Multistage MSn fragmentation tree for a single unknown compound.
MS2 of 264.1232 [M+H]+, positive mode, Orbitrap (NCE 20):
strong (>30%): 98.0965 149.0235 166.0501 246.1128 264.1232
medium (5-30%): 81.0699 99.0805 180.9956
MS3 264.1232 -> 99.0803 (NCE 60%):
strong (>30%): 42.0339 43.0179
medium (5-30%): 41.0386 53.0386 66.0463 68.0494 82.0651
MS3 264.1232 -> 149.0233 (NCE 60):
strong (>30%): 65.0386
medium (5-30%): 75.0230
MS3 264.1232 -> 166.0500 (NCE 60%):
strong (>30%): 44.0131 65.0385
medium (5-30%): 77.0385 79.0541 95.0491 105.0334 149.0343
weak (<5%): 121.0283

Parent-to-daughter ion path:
C14H18NO4+ -(C8H7NO3)-> C6H11O+
C14H18NO4+ -(C6H13NO)-> C8H5O3+
C14H18NO4+ -(C6H10O)-> C8H8NO3+
{"formula": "C14H17NO4", "smiles": "c1(C(=O)O)ccc(C(=O)NC2CCOC2(C)C)cc1", "name": "4-[(2,2-dimethyloxolan-3-yl)carbamoyl]benzoic acid"}
